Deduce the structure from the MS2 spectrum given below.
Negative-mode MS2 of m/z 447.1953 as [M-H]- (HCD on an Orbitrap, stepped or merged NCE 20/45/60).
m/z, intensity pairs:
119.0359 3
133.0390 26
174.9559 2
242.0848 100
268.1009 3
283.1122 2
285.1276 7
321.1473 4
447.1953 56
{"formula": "C24H25FN6O2", "smiles": "CC(C)Oc1ccc(C(=O)NCCn2ncc3c(NCc4ccc(F)cc4)ncnc32)cc1"}
